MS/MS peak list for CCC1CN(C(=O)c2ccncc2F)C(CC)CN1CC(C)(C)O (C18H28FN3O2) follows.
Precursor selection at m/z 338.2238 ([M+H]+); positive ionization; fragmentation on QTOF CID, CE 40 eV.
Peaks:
(124.0197,1.000), (126.1280,0.145), (141.0462,0.084), (195.0932,0.231), (249.1402,0.817), (320.2129,0.108)
